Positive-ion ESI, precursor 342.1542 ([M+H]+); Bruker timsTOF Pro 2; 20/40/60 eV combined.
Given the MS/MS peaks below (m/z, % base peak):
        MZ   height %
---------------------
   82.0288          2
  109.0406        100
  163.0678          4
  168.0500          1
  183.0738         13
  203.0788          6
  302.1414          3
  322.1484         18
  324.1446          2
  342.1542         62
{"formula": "C15H18F3N5O", "smiles": "CN(CC1CCc2nc(C(F)(F)F)cn2C1)C(=O)c1cnn(C)c1", "name": "N,1-dimethyl-N-{[2-(trifluoromethyl)-5H,6H,7H,8H-imidazo[1,2-a]pyridin-6-yl]methyl}-1H-pyrazole-4-carboxamide"}
